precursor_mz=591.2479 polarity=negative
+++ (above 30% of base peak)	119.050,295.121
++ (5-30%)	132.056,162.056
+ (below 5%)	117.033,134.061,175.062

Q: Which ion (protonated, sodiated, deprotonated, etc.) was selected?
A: [2M-H]-
Q: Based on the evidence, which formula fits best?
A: C16H16N4O2
Q: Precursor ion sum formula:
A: C32H31N8O4-
Q: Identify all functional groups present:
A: amide, phenol, benzene ring, pyridine, imidazole
Q: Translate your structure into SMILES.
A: CC(NC(=O)c1ccnc2c1ncn2C)c1cccc(O)c1
Q: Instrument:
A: Bruker timsTOF Pro 2
Q: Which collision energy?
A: 60 eV
Q: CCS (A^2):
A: 220.3
